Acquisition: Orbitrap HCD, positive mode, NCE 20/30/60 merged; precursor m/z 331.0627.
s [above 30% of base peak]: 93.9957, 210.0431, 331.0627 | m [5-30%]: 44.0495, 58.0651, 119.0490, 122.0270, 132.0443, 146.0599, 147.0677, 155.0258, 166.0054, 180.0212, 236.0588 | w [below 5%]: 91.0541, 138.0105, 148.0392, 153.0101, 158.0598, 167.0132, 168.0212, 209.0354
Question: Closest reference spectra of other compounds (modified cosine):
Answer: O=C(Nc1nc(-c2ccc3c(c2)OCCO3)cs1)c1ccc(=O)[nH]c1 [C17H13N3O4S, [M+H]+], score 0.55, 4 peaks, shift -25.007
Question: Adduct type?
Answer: [M+H]+
Question: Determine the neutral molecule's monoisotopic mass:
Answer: 330.0553
Question: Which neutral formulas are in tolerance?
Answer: C12H15ClN4O3S (+0.3 ppm), C10H16F6OS2 (+2.3 ppm), C8H13F3N6OS2 (+3.0 ppm); 49 CHNOPSFCl formulas within 5 ppm
Question: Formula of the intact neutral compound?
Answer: C12H15ClN4O3S
Question: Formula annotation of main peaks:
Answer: 236.0588 C11H11ClN3O+, 210.0431 C9H9ClN3O+, 122.0270 C3H8NO2S+, 93.9957 CH4NO2S+, 91.0541 C7H7+
Question: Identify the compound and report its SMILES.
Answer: CNS(=O)(=O)CCn1cc(-c2ccc(OC)cc2Cl)nn1
Question: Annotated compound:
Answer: 2-[4-(2-chloro-4-methoxyphenyl)-1H-1,2,3-triazol-1-yl]-N-methylethane-1-sulfonamide
